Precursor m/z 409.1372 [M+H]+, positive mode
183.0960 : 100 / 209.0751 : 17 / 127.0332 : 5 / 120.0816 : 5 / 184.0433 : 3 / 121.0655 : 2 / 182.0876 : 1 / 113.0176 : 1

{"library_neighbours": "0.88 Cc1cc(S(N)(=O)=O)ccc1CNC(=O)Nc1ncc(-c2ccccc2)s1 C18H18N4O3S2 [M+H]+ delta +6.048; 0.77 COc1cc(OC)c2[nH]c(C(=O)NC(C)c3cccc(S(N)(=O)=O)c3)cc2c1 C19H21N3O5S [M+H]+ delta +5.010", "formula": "C18H24N4O3S2", "groups": "sulfonamide; urea; benzene ring; thiazole", "smiles": "CCC1CCc2nc(NC(=O)NCc3ccc(S(N)(=O)=O)cc3C)sc2C1", "name": "3-(6-ethyl-4,5,6,7-tetrahydro-1,3-benzothiazol-2-yl)-1-[(2-methyl-4-sulfamoylphenyl)methyl]urea", "instrument": "Bruker timsTOF Pro 2", "collision_energy": "40 eV", "ccs": "197.4"}
